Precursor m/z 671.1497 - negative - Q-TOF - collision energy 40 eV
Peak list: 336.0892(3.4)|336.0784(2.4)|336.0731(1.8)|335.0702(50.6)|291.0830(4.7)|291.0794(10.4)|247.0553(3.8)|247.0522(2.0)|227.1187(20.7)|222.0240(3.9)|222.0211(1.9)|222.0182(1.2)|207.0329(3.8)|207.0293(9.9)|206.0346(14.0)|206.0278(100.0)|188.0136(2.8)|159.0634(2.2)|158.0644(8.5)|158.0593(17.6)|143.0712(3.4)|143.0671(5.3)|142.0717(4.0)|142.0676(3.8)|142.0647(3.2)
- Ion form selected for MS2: [2M-H]-
- What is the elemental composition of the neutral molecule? C15H16N2O5S
- Ion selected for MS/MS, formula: C30H31N4O10S2-
- What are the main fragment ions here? 206.0278 C10H8NO2S-, 142.0676 C10H8N-
- Canonical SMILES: Cc1ccc2ncccc2c1S(=O)(=O)N1CCOCC1C(=O)O
